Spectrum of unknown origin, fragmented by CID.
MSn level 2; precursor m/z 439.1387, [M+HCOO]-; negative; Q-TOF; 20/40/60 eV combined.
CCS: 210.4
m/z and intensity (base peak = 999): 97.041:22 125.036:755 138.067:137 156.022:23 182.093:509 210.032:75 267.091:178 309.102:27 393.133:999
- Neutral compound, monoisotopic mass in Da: 394.1408
- Precursor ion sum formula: C19H24ClN4O6-
- Which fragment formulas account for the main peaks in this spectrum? 393.133 C18H22ClN4O4-; 182.093 C8H12N3O2-; 125.036 C5H5N2O2-
- Which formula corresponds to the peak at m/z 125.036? C5H5N2O2-
- Which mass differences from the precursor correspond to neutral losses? CH2O2 (formic acid from the adduct) to 393.133
- Assigned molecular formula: C18H23ClN4O4
- Ring/double-bond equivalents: 9
- In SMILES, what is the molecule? O1C(C)CN(C(=O)NCc2ccc(Cl)cc2OCC)CC1c1nc(C)no1
